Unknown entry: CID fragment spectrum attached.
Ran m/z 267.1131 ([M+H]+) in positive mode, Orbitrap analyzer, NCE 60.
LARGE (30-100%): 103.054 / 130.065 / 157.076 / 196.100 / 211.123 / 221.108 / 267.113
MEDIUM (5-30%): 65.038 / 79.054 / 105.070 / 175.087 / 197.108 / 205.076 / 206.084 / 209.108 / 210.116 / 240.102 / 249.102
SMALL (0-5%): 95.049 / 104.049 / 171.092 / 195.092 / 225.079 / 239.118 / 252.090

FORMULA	C16H14N2O2
SMILES	n1cc(-c2ccc(O)c(O)c2)nc2cc(C)c(C)cc12
NAME	Tyrphostin AG1433
